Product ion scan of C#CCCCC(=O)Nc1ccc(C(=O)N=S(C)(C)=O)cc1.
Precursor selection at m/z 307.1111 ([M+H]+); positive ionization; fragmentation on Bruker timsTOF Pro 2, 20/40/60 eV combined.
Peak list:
120.045 (999), 214.087 (754), 307.111 (316), 92.050 (289), 120.012 (112), 65.038 (44), 121.028 (43), 78.013 (21)
